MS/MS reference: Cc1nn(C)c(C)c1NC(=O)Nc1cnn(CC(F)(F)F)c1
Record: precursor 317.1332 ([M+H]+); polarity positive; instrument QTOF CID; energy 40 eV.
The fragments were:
83.061[36]
95.061[29]
109.077[65]
110.083[34]
124.087[57]
137.059[37]
152.082[999]
166.059[26]
